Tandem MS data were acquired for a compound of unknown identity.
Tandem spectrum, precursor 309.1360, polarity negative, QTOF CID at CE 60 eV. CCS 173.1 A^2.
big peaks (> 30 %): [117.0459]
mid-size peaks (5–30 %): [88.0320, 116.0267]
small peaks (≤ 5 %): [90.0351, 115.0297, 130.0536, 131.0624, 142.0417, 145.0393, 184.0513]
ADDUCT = [M-H]-
FORMULA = C17H18N4O2
GROUPS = amide; benzene ring; morpholine; pyrazole
NAME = 3-[3-(1-methyl-1H-pyrrol-2-yl)morpholine-4-carbonyl]-1H-indazole
SMILES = Cn1cccc1C1COCCN1C(=O)c1n[nH]c2ccccc12
